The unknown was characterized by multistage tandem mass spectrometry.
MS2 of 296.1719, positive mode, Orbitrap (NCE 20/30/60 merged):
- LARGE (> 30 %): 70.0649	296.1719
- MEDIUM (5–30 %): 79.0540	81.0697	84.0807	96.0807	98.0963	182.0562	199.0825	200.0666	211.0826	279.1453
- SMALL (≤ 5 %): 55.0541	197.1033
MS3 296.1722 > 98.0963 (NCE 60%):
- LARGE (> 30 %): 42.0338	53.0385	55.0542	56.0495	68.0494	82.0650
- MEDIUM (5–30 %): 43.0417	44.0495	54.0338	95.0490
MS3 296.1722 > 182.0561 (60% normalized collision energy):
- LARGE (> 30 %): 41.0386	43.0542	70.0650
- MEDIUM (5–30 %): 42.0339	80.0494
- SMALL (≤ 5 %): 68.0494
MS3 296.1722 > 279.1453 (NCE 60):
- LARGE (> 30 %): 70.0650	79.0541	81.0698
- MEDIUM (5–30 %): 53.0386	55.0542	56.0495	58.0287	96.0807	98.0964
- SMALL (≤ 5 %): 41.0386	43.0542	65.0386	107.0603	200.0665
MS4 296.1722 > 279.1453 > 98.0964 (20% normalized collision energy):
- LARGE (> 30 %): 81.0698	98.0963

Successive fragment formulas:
C13H22N5O3+ -(C7H10N4O3)-> C6H12N+
C13H22N5O3+ -(C6H14N2)-> C7H8N3O3+
C13H22N5O3+ -(H3N)-> C13H19N4O3+ -(C7H7N3O3)-> C6H12N+
ADDUCT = [M+H]+
FORMULA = C13H21N5O3
SMILES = CCCc1[nH]nc(C(=O)N2CC(CN)CC2C)c1[N+](=O)[O-]
